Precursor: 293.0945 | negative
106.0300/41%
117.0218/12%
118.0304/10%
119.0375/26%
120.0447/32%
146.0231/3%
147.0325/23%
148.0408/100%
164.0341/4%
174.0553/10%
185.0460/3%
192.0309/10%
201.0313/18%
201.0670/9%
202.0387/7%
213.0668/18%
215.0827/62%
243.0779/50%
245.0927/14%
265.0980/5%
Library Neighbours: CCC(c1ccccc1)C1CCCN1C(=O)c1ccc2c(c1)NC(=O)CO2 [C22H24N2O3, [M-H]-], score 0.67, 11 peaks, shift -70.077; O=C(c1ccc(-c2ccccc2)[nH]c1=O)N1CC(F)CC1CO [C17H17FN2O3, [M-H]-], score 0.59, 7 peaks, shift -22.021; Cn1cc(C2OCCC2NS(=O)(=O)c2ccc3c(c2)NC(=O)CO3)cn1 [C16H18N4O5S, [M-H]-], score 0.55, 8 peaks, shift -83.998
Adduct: [M-H]-
Neutral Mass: 294.1016
Formula: C14H15FN2O4
Fragments: 243.0779 C13H11N2O3-, 215.0827 C12H11N2O2-, 148.0408 C8H6NO2-, 120.0447 C7H6NO-, 106.0300 C6H4NO-
Smiles: O=C1COc2ccc(C(=O)N3CC(F)CC3CO)cc2N1
Name: 6-[(2S,4S)-4-fluoro-2-(hydroxymethyl)pyrrolidine-1-carbonyl]-3,4-dihydro-2H-1,4-benzoxazin-3-one
Instrument: Bruker timsTOF Pro 2
Collision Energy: 40 eV
Ccs: 170.6
